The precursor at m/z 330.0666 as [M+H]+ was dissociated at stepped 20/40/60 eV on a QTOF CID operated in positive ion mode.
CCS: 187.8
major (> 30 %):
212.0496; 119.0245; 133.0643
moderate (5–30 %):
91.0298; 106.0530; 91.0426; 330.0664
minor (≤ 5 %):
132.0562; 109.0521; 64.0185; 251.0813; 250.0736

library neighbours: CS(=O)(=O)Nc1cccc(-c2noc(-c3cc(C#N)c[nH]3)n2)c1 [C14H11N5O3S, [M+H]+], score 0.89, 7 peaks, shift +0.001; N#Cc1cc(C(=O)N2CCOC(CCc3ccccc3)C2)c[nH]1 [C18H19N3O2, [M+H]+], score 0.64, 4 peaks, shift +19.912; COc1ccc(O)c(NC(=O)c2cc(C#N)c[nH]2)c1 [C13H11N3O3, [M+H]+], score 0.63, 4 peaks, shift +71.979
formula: C14H11N5O3S
fragments: 212.0496 C8H10N3O2S+; 119.0245 C6H3N2O+; 91.0298 C5H3N2+
rdbe: 12
smiles: CS(=O)(=O)Nc1ccc(-c2noc(-c3cc(C#N)c[nH]3)n2)cc1
